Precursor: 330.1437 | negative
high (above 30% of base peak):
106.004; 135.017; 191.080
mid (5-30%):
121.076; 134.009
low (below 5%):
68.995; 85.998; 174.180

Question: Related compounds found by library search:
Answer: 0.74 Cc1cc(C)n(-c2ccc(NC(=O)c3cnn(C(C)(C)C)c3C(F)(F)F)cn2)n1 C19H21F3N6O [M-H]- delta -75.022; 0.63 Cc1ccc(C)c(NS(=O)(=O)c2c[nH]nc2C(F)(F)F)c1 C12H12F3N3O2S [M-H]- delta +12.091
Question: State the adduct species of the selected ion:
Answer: [M-H]-
Question: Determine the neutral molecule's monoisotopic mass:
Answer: 331.1508
Question: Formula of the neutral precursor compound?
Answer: C15H20F3N3O2
Question: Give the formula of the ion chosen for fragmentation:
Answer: C15H19F3N3O2-
Question: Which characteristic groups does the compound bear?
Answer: amide, alcohol, pyrazole, trifluoromethyl
Question: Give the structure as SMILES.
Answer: CC(C)(C)n1ncc(C(=O)NC2C=CC(CO)C2)c1C(F)(F)F
Question: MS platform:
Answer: Bruker timsTOF Pro 2
Question: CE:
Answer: 40 eV
Question: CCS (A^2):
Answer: 177.1
